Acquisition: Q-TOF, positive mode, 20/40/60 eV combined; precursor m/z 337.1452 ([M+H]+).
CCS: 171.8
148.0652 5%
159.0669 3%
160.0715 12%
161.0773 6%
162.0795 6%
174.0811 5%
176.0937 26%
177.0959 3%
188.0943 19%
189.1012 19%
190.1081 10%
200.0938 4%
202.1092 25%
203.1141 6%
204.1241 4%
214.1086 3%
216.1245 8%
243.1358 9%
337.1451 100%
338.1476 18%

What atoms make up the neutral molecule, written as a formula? C14H20N6O2S. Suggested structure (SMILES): CC1CN(c2ncnc3c2ncn3C2CC2)CCN1S(C)(=O)=O.
